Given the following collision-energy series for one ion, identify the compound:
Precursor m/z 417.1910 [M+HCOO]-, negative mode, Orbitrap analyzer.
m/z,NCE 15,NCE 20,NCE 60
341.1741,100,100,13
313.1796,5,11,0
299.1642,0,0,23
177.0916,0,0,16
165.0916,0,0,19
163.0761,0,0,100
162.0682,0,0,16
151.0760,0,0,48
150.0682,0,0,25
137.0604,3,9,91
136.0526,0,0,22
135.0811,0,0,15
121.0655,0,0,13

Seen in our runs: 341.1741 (C21H25O4-) tops the low-energy scan, 163.0761 (C10H11O2-) tops the high-energy scan.
{"fragments": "341.1741 C21H25O4-, 313.1796 C20H25O3-, 299.1642 C19H23O3-, 177.0916 C11H13O2-, 165.0916 C10H13O2-, 163.0761 C10H11O2-, 162.0682 C10H10O2-, 151.0760 C9H11O2-", "formula": "C22H28O5", "smiles": "CC1CC2C3CCC4=CC(=O)C=CC4(C)C3C(=O)CC2(C)C1(O)C(=O)CO", "name": "meprednisone"}
